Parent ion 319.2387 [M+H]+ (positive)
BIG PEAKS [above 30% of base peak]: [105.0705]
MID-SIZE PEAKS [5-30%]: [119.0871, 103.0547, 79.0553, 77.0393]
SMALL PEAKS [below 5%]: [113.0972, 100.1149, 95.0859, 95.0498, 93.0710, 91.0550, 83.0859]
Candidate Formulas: C19H30N2O2 (+2.2 ppm), C18H35ClO2 (-3.6 ppm), C17H29F3N2 (+9.9 ppm); 10 CHNOPSFCl formulas within 10 ppm
Formula: C19H30N2O2
Fragments: 105.0705 C8H9+, 79.0553 C6H7+, 77.0393 C6H5+
Groups: urea, benzene ring
Smiles: CCC1CC(NC(=O)NCc2ccccc2CC(C)C)CCO1
Instrument: Bruker timsTOF Pro 2
Collision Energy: 60 eV
Ccs: 179.5
